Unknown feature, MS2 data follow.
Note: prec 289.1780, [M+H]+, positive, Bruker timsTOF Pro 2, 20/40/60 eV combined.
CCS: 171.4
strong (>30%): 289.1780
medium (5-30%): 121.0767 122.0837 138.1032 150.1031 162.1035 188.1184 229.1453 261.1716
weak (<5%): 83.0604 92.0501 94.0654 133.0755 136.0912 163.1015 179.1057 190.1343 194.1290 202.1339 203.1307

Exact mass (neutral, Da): 288.1699. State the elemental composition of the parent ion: C14H21N6O+. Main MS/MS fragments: 150.1031 C8H12N3+; 138.1032 C7H12N3+; 121.0767 C7H9N2+. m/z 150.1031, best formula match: C8H12N3+. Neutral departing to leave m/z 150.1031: C6H9N3O. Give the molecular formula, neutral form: C14H20N6O. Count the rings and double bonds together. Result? 8. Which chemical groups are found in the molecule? methoxy; aniline nitrogen; pyrrolidine; pyrimidine. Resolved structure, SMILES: CCc1nc(C)cc(N2CC(OC)C(c3c[nH]nn3)C2)n1. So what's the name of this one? 2-ethyl-4-[(3S,4S)-3-methoxy-4-(1H-1,2,3-triazol-4-yl)pyrrolidin-1-yl]-6-methylpyrimidine.
